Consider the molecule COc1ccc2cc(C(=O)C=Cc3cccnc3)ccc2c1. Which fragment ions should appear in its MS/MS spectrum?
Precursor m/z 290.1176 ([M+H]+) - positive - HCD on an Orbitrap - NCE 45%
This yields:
ProductMz | Int.
:--- | :---
104.0496 | 31
132.0446 | 100
229.0893 | 15
246.0920 | 23
247.0999 | 33
260.1075 | 12
275.0948 | 13
290.1185 | 17
